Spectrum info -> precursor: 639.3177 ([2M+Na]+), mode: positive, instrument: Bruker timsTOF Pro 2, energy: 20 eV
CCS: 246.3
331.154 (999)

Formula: C18H20N4O
Fragments: 331.154 C18H20N4NaO+
